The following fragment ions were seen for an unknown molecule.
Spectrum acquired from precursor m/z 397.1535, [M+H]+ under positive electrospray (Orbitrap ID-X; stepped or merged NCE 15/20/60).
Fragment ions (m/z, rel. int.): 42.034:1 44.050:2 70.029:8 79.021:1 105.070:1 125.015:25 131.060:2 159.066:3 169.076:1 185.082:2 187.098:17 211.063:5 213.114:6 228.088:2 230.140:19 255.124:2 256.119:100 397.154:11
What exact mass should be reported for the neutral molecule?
396.1465
Elemental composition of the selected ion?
C20H22ClN6O+
Dominant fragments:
256.119 C13H14N5O+; 230.140 C12H16N5+; 187.098 C10H11N4+; 125.015 C7H6Cl+; 70.029 C3H4NO+
Give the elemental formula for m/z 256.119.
C13H14N5O+
Which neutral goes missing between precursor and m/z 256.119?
C7H8ClN
Key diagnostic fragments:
125.015 = chlorobenzyl
State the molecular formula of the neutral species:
C20H21ClN6O
Index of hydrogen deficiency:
13
What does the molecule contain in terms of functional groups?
urea, benzene ring, pyrazole, aryl chloride
Deduced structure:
C(=O)(NCCn1nc(-c2cnccn2)cc1C1CC1)NCc1ccc(Cl)cc1
